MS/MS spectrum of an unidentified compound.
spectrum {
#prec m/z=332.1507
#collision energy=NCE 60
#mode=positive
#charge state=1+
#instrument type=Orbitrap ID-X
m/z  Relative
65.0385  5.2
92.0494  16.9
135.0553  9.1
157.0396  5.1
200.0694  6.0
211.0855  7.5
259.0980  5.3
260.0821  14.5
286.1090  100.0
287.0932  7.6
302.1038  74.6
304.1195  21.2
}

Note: [M+H]+ assumed; M = 332.1507 - 1.0073 = 331.1434 Da.
Neutral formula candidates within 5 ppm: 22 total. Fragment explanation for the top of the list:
C19H17N5O +0.3 ppm, 100%
C11H18F5N5O +0.8 ppm, 89%
C15H22FNO6 +0.9 ppm, 89%
C11H21N7O3S +2.3 ppm, 90%
Of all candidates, C19H17N5O explains the product ions best (+0.3 ppm, RDBE 14).
Consistent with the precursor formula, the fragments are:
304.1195 C17H14N5O+, loss of ethylene (C2H4)
302.1038 C17H12N5O+, loss of C2H6
287.0932 C17H11N4O+, loss of C2H7N
286.1090 C17H12N5+, loss of ethanol (C2H6O)
92.0494 C6H6N+, loss of C13H12N4O
65.0385 C5H5+, loss of C14H13N5O
Substructures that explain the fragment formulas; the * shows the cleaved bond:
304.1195 *Oc1ccccc1Nc1ncnc2c1cnn2-c1ccccc1
302.1038 *Oc1ccccc1Nc1ncnc2c1cnn2-c1ccccc1
286.1090 *c1ccccc1Nc1ncnc2c1cnn2-c1ccccc1
92.0494 *Nc1ccccc1*
Note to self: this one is CCOc1ccccc1Nc1ncnc2c1cnn2-c1ccccc1, C19H17N5O.
